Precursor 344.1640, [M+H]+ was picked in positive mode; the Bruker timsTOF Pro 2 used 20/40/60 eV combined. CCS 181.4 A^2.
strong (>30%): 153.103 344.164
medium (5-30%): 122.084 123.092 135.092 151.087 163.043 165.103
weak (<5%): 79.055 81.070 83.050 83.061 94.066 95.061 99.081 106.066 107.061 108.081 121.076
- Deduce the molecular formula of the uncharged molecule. C15H25N3O4S
- Please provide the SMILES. Cn1nccc1C1OCCC1CNS(=O)(=O)CC1CCOCC1
- Putative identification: N-{[(2R,3S)-2-(1-methyl-1H-pyrazol-5-yl)oxolan-3-yl]methyl}-1-(oxan-4-yl)methanesulfonamide
